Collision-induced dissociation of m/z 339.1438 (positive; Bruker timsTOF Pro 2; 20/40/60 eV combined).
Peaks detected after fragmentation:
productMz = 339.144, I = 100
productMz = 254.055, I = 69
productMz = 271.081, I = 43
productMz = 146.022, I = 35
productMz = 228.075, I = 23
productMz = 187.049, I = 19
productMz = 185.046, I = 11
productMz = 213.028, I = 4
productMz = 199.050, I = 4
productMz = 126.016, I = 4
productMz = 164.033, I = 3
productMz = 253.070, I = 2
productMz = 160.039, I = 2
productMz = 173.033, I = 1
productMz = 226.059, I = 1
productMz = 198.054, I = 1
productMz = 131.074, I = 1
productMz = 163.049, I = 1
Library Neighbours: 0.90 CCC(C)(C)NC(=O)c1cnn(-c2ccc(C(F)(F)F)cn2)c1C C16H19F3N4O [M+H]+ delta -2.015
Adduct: [M+H]+
Formula: C16H17F3N4O
Fragments: 271.081 C11H10F3N4O+, 254.055 C11H7F3N3O+, 146.022 C6H3F3N+
Smiles: Cc1c(C(=O)NC2CCCC2)cnn1-c1ccc(C(F)(F)F)cn1
